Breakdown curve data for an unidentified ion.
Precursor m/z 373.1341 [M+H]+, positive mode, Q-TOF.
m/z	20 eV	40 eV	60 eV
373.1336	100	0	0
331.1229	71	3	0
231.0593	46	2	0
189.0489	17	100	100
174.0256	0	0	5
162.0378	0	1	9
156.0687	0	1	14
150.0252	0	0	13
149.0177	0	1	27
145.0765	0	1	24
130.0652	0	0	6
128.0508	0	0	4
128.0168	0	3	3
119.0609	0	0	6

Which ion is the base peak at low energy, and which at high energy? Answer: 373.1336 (C18H21N4O3S+) and 189.0489 (C10H9N2S+), respectively.
Question: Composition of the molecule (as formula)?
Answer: C18H20N4O3S
Question: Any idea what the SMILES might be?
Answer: C(c1csc(N(C(C)=O)c2ccccc2)n1)n1c(C(C)(C)C)noc1=O
